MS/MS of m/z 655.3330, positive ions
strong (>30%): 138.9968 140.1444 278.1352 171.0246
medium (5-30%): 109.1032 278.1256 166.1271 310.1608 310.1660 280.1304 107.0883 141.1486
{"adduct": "[2M+H]+", "neutral_mass": "327.1617", "formula": "C15H25N3O3S", "fragments": "140.1444 C9H18N+; 138.9968 C5H3N2OS+", "smiles": "COCc1csc(NC(=O)N(C)CC2(O)CCCCCC2)n1", "instrument": "Bruker timsTOF Pro 2", "collision_energy": "60 eV", "ccs": "241.2"}
